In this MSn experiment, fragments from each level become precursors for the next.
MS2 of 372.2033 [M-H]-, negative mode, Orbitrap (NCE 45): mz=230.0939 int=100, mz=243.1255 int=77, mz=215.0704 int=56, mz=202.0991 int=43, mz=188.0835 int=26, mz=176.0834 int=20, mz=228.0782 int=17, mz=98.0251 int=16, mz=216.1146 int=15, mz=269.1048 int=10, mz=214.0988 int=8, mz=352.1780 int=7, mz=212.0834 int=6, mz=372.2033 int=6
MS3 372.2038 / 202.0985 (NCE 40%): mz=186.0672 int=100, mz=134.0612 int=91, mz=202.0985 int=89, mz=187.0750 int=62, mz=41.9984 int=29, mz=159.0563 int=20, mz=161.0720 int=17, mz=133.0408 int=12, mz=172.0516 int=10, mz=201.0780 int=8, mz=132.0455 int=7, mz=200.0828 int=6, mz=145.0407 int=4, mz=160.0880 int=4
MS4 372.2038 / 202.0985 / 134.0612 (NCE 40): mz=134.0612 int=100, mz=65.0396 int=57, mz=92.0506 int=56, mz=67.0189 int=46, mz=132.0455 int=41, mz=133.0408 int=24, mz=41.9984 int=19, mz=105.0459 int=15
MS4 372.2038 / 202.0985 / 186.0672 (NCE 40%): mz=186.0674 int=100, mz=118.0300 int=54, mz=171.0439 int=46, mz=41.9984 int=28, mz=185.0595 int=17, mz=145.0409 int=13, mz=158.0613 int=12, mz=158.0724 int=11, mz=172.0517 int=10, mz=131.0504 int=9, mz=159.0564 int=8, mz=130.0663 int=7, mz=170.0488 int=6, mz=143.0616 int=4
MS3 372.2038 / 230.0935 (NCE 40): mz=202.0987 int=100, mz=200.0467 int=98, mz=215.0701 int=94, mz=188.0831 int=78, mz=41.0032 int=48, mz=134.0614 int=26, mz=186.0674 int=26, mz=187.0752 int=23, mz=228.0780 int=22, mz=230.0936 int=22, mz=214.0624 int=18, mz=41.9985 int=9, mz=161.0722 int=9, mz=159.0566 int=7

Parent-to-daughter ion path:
C19H26N5O3-, minus C8H14N2O2 gives C11H12N3O-, minus CH4 gives C10H8N3O-
C19H26N5O3-, minus C7H14N2O gives C12H12N3O2-
From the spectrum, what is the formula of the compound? C19H27N5O3. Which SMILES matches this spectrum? C(CC(=O)NCC(=O)N1CCCCC1)c1c(C)c2c(C)nn(C)c2[nH]c1=O.
